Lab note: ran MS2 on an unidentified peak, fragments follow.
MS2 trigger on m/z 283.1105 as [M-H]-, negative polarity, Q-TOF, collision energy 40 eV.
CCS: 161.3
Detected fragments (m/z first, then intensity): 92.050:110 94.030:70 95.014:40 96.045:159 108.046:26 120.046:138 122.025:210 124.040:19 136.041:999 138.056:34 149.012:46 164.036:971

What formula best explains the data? C13H17FN2O4. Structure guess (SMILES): c1c(O)cc(C)n(CC(=O)N2CC(F)CC2CO)c1=O.
